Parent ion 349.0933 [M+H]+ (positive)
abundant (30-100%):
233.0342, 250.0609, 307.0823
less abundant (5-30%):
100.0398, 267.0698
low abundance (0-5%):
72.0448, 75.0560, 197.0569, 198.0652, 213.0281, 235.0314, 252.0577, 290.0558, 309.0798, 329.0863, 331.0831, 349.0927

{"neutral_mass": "348.0852", "formula": "C15H16ClF3N2O2", "fragments": "307.0823 C13H15ClF3N2O+, 250.0609 C11H12ClF3N+, 233.0342 C11H9ClF3+", "smiles": "O=C(C)NCC(=O)NCC1(c2cc(C(F)(F)F)ccc2Cl)CC1", "name": "N-({1-[2-chloro-5-(trifluoromethyl)phenyl]cyclopropyl}methyl)-2-acetamidoacetamide", "instrument": "Bruker timsTOF Pro 2", "collision_energy": "20 eV", "ccs": "172.3"}
